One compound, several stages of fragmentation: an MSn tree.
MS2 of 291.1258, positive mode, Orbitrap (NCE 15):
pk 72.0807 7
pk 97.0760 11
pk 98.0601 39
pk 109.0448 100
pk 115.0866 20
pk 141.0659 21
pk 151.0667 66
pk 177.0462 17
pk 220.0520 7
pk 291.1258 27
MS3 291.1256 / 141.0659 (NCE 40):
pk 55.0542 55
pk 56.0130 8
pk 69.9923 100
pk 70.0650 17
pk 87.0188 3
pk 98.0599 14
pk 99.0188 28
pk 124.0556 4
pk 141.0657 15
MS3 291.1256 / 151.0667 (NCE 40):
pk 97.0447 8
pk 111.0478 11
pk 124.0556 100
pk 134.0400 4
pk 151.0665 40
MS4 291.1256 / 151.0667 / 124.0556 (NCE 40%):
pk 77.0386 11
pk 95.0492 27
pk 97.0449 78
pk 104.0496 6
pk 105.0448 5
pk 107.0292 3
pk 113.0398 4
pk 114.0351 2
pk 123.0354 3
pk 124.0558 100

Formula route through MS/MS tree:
C14H16FN4O2+, minus C6H8N2O2 gives C8H8FN2+, minus CHN gives C7H7FN+
Note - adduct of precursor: [M+H]+
MolecularFormula: C14H15FN4O2
Output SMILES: c1cc(Cc2noc(NC(=O)N3CCCC3)n2)ccc1F
